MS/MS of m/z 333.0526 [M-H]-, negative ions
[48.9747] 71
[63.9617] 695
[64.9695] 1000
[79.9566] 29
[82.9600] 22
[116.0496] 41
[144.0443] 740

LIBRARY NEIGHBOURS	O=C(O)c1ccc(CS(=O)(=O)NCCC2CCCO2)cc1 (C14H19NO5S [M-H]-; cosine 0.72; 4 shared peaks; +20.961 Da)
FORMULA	C13H13F3N2O3S
GROUPS	sulfonamide, pyridine, furan, trifluoromethyl
SMILES	O=S(=O)(CCC(F)(F)F)NCc1cncc(-c2ccco2)c1
INSTRUMENT	Orbitrap ID-X
COLLISION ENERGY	60% (normalized)
